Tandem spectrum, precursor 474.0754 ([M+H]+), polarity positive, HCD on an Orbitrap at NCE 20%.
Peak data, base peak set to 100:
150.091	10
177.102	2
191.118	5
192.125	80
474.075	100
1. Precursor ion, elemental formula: C19H19F3N3O4S2+
2. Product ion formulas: 192.125 C11H16N2O+; 191.118 C11H15N2O+; 150.091 C9H12NO+
3. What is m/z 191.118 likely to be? C11H15N2O+
4. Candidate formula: C19H18F3N3O4S2
5. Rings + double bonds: 11
6. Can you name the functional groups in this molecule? methoxy, aniline nitrogen, sulfonamide, benzene ring, piperazine, thiophene, trifluoromethyl
7. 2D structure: COc1cccc(N2CCN(S(=O)(=O)c3cc(-c4cc(C(F)(F)F)on4)cs3)CC2)c1
8. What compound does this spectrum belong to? 1-(3-METHOXYPHENYL)-4-({4-[5-(TRIFLUOROMETHYL)-1,2-OXAZOL-3-YL]THIOPHEN-2-YL}SULFONYL)PIPERAZINE
